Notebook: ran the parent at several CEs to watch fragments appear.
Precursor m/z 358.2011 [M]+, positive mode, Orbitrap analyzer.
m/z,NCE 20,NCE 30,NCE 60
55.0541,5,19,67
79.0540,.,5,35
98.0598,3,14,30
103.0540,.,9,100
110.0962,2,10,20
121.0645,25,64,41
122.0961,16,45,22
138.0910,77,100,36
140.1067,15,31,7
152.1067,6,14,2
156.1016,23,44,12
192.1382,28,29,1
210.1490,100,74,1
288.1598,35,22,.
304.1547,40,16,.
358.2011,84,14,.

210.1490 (C12H20NO2+) rules the low-energy spectrum, and 103.0540 (C8H7+) rules the high-energy one.
1. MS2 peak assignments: 304.1547 C17H22NO4+, 288.1598 C17H22NO3+, 210.1490 C12H20NO2+, 192.1382 C12H18NO+, 156.1016 C8H14NO2+, 152.1067 C9H14NO+, 140.1067 C8H14NO+, 138.0910 C8H12NO+
2. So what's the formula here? C21H28NO4+
3. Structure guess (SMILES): C[N+]1(CC2CC2)C2CC(OC(=O)C(CO)c3ccccc3)CC1C1OC12
4. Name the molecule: cimetropium
